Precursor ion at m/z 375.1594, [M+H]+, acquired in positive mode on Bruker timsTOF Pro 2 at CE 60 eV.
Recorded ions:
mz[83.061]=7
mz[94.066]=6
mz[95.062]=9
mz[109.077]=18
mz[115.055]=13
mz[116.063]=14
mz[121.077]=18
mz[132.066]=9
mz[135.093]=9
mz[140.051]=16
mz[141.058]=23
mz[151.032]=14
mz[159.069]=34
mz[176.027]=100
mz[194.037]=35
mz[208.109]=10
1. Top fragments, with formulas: 194.037 C10H9ClNO+; 176.027 C10H7ClN+; 141.058 C10H7N+
2. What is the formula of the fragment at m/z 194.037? C10H9ClNO+
3. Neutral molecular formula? C19H23ClN4O2
4. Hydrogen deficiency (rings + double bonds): 10
5. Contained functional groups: urea, benzene ring, pyrazole, aryl chloride
6. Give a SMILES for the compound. O=C(NC1CCOC(c2ccnn2C)C1)N1CCc2cccc(Cl)c2C1
7. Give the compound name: 8-chloro-N-[2-(1-methyl-1H-pyrazol-5-yl)oxan-4-yl]-1,2,3,4-tetrahydroisoquinoline-2-carboxamide
